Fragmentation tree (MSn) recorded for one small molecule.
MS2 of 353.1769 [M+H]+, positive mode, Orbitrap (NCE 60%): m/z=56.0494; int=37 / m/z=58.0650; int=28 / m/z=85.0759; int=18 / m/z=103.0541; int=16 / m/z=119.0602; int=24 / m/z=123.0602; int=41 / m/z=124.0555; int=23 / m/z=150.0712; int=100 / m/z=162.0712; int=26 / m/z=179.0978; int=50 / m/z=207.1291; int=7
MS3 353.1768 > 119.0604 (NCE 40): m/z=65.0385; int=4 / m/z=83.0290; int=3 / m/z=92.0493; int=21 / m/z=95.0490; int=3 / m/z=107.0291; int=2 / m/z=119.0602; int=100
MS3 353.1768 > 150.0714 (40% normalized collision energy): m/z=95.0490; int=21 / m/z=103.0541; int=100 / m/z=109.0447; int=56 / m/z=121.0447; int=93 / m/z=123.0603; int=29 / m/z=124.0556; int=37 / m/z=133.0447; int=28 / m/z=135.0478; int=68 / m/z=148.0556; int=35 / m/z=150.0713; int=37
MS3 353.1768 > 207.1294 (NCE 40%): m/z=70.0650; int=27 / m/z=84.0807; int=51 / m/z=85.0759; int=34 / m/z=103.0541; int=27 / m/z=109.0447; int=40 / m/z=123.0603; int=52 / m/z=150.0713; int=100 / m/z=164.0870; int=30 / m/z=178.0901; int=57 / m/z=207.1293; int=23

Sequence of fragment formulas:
C20H22FN4O+ -(C13H15FN2O)-> C7H7N2+
C20H22FN4O+ -(C11H13N3O)-> C9H9FN+
C20H22FN4O+ -(C8H6N2O)-> C12H16FN2+
1. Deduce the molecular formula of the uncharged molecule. C20H21FN4O
2. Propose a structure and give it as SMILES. CC(C(=O)N1CCNC(c2cccc(F)c2)C1)n1cnc2ccccc21
